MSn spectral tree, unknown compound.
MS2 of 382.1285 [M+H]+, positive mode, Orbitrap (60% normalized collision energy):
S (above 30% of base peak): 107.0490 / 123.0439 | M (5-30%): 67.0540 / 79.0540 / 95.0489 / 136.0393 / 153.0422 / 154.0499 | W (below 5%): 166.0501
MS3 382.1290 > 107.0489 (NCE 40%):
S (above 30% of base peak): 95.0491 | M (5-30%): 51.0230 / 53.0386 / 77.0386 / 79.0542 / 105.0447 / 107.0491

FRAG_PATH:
C21H20NO6+ -(C14H13NO5)-> C7H7O+
formula: C21H19NO6
smiles: c1c(O)ccc(O)c1CN(Cc1ccccc1O)c1ccc(O)c(C(=O)O)c1
name: Lavendustin A
